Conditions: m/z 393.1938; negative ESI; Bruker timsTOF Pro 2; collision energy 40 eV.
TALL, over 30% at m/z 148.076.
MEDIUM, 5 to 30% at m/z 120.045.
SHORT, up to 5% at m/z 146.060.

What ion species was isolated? [M-H]-. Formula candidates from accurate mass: C15H31F4N2O3P (+0.6 ppm), C22H26N4O3 (+1.5 ppm), C18H31FO8 (+2.0 ppm), C19H33ClF2N2S (-2.6 ppm); 71 CHNOPSFCl formulas within 10 ppm. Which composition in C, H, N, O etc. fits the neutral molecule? C22H26N4O3. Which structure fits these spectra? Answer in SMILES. C(CC(=O)N1CCN(c2ccccn2)CC1)C(=O)N1CCCc2cccc(O)c21.
